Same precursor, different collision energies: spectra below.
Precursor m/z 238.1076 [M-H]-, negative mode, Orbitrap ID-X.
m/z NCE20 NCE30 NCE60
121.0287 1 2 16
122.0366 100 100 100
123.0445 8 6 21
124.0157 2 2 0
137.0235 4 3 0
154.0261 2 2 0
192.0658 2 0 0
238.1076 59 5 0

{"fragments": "123.0445 C7H7O2-; 122.0366 C7H6O2-; 121.0287 C7H5O2-", "formula": "C12H17NO4", "class": "Phenethylamines", "name": "Methyldopate", "smiles": "CCOC(=O)C(C)(N)Cc1ccc(O)c(O)c1"}
